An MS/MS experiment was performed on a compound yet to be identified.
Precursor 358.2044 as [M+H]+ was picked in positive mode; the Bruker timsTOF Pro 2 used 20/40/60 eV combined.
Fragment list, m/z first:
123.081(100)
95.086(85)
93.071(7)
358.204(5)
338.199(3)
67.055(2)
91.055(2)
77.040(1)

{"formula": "C19H24FN5O", "groups": "amide; aniline nitrogen; nitrile", "smiles": "CC1(F)CN(C(=O)C23CCCCC2C3)CCN(c2cnc(C#N)cn2)C1"}
